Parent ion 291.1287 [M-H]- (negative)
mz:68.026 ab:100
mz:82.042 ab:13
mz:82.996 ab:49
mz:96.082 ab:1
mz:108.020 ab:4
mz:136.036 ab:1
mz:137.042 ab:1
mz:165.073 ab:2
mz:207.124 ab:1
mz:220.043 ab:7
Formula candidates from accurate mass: C14H20N4OS (+0.7 ppm), C11H18F2N4O3 (+4.4 ppm), C10H20N4O6 (-7.9 ppm), C16H18F2N2O (-9.4 ppm), C14H25FOS2 (+9.9 ppm); 23 CHNOPSFCl formulas within 10 ppm. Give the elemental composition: C14H20N4OS. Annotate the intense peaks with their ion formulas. 220.043 C9H8N4OS-; 108.020 C4H2N3O-; 82.996 C4H3S-; 82.042 C3H4N3-; 68.026 C2H2N3-. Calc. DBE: 7. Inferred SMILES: CCC(CC)C(NC(=O)Cn1cncn1)c1cccs1. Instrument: Bruker timsTOF Pro 2. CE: 40 eV. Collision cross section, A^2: 169.2.
